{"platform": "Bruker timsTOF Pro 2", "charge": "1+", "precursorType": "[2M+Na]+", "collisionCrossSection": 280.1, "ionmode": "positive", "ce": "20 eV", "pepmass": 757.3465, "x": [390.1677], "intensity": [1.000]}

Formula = C22H25NO4
Fragments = 390.1677 C22H25NNaO4+
